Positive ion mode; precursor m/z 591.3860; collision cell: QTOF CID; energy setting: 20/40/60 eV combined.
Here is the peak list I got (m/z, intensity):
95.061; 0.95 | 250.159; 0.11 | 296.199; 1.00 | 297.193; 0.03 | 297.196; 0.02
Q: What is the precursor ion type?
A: [2M+H]+
Q: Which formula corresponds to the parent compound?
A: C15H25N3O3
Q: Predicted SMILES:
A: c1cc(COCC(=O)N2CCC(C)(OCC)CC2)n(C)n1
